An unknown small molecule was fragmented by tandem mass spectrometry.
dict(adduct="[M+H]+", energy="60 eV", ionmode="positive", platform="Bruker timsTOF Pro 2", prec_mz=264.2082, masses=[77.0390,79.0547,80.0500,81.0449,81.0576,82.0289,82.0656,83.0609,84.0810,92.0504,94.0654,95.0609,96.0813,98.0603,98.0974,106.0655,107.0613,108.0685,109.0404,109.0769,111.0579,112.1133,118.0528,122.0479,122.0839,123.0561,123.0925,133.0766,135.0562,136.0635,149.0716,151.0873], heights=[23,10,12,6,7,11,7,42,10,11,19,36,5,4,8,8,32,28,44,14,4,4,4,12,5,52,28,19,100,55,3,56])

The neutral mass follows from [M+H]+ as 264.2082 - 1.0073 = 263.2009 Da.
We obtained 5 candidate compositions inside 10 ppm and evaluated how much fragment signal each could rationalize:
C12H26FN3O2 +0.1 ppm, 4%
C13H30NO2P -1.9 ppm, 4%
C14H30ClNO -2.5 ppm, 0%
C15H25N3O +4.4 ppm, 99%
C12H29N3OS -8.4 ppm, 3%
Taking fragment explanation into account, C15H25N3O ranks highest (+4.4 ppm; RDBE 5).
Proposed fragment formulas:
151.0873 C8H11N2O+, loss of C7H15N
136.0635 C7H8N2O+, loss of C8H18N
135.0562 C7H7N2O+, loss of C8H19N
109.0404 C5H5N2O+, loss of C10H21N
108.0685 C6H8N2+, loss of C9H18NO
107.0613 C6H7N2+, loss of C9H19NO
83.0609 C4H7N2+, loss of C11H19NO
Interpreted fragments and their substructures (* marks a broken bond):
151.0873 *C(=O)c1c(C)n[nH]c1C(C)C
109.0404 *C(=O)c1c(C)n[nH]c1*
83.0609 *c1[nH]nc(C)c1*
Result: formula C15H25N3O, SMILES Cc1n[nH]c(C(C)C)c1C(=O)N1CCCC(C)CC1
